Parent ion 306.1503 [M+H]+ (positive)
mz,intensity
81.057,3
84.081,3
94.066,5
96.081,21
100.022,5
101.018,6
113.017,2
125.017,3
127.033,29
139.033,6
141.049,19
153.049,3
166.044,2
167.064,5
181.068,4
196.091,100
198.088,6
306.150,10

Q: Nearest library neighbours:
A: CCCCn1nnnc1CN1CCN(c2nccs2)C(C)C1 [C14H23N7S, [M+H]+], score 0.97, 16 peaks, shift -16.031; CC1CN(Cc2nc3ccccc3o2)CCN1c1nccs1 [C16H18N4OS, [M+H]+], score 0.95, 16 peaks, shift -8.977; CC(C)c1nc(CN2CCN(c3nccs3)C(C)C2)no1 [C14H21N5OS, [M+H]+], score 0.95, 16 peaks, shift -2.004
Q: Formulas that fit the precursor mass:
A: C8H22F2N5O3P (+0.6 ppm), C13H19N7S (+2.5 ppm), C9H19N7O5 (-5.7 ppm); 26 CHNOPSFCl formulas within 10 ppm
Q: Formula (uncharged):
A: C13H19N7S
Q: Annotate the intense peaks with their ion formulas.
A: 196.091 C9H14N3S+, 167.064 C8H11N2S+, 141.049 C6H9N2S+, 139.033 C6H7N2S+, 127.033 C5H7N2S+, 101.018 C3H5N2S+, 96.081 C6H10N+, 94.066 C6H8N+
Q: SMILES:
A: CC1CN(Cc2nnnn2C2CC2)CCN1c1nccs1
Q: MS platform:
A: Bruker timsTOF Pro 2
Q: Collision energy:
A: 20/40/60 eV combined
Q: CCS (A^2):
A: 166.8
